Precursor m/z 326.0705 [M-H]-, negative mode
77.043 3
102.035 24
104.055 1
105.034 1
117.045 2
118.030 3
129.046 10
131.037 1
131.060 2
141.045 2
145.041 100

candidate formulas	C9H16Cl2FN7O (+0.1 ppm), C17H14ClN3O2 (+1.0 ppm), C15H10F5N3 (-5.2 ppm), C12H14FN5O3S (-7.2 ppm), C12H11F6N3O (-8.7 ppm); 71 CHNOPSFCl formulas within 10 ppm
formula	C17H14ClN3O2
fragments	145.041 C8H5N2O-; 129.046 C8H5N2-; 102.035 C7H4N-
groups	amide; benzene ring; aryl chloride
name	N-(3-chloro-2-methylphenyl)-2-(4-oxo-1,4-dihydrocinnolin-1-yl)acetamide
smiles	n1cc(=O)c2ccccc2n1CC(=O)Nc1cccc(Cl)c1C
instrument	Bruker timsTOF Pro 2
collision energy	60 eV
ccs	175.1
